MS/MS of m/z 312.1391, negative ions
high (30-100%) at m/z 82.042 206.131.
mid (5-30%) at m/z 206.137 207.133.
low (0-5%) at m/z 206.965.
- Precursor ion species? [M-H]-
- Top-ranked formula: C14H23N3O3S
- Count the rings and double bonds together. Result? 5
- Predicted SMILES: CS(=O)(=O)CCn1ccc(NC(=O)C2CCCCCC2)n1
- Which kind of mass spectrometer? Bruker timsTOF Pro 2
- CE: 40 eV
- CCS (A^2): 180.1
